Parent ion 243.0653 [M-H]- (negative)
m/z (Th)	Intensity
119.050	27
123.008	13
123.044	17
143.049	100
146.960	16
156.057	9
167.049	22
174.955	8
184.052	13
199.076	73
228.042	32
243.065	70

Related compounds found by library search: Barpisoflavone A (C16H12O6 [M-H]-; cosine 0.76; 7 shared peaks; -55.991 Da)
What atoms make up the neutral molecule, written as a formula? C14H12O4
Classification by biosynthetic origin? Shikimates and Phenylpropanoids > Styrylpyrones
Compound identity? 6-[2-(4-Hydroxyphenyl)ethenyl]-4-methoxypyran-2-one
Translate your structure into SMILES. COc1cc(C=Cc2ccc(O)cc2)oc(=O)c1
Instrument: Orbitrap ID-X
CE: NCE 30
